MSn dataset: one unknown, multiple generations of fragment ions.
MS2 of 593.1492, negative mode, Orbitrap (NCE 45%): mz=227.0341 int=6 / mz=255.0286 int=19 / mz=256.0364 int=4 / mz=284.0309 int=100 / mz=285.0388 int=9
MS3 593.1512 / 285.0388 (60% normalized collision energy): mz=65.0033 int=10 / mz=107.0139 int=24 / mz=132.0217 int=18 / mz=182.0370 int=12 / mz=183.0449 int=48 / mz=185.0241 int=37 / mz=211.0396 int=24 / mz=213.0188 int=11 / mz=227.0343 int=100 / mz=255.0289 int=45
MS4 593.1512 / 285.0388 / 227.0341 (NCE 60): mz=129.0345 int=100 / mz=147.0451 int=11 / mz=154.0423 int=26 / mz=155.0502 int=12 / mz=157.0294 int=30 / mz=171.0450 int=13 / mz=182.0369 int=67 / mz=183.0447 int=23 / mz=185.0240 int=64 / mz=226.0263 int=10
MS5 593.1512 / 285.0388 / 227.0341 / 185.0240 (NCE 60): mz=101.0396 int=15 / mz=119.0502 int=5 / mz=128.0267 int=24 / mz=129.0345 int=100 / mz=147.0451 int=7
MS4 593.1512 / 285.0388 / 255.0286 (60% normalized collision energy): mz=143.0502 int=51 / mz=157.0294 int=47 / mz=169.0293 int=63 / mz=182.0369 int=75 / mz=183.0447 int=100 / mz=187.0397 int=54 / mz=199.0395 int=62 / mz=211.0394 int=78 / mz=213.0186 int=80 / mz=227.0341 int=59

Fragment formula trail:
C27H29O15-, minus C12H20O9 gives C15H9O6-, minus C2H2O2 gives C13H7O4-, minus C2H2O gives C11H5O3-
C27H29O15-, minus C12H20O9 gives C15H9O6-, minus CH2O gives C14H7O5-
{"adduct": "[M-H]-", "formula": "C27H30O15", "class": "Flavonoid glycosides", "np_class": "Shikimates and Phenylpropanoids > Flavonoids > Flavonols", "name": "kaempferol-7-O-hexosyl(1-2)deoxyhexoside", "smiles": "OC1C(O)C(C)OC(OC2C(Oc3cc(O)c4c(=O)c(O)c(-c5ccc(O)cc5)oc4c3)OC(CO)C(O)C2O)C1O"}
